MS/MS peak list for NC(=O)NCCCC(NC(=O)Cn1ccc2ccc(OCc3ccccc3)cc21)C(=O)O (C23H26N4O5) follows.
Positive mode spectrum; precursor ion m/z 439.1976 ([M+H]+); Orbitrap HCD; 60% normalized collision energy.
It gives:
{"mass_to_charge": [65.038,70.065,91.054,146.060,158.060,236.107], "ab": [2,5,100,21,6,32]}
